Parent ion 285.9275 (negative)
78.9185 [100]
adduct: [M-H]-
formula: C10H7BrClNO2
fragments: 78.9185 Br-
class: Organoheterocyclic compounds > Indoles and derivatives > Indoles
groups: ester, benzene ring, indole, aryl chloride, aryl bromide
smiles: CC(=O)Oc1c[nH]c2ccc(Br)c(Cl)c12
instrument: Orbitrap ID-X
collision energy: 60% (normalized)
